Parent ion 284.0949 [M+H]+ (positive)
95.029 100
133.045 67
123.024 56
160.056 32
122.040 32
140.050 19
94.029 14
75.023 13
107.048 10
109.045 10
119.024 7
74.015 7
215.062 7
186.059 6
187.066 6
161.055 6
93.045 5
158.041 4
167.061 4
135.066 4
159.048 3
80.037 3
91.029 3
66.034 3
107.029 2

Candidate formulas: C14H10FN5O (+2.4 ppm), C10H18FNO5S (-4.8 ppm), C9H10F5N5 (+7.0 ppm), C11H16F3NO2S (+7.9 ppm), C9H17NO9 (-9.6 ppm); 28 CHNOPSFCl formulas within 10 ppm. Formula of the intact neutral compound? C14H10FN5O. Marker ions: 109.045 = fluorobenzyl. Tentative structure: c1cc(NC(=O)c2ccc(F)cc2)cnc1-n1cncn1. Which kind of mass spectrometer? Bruker timsTOF Pro 2. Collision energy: 60 eV. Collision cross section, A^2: 170.8.
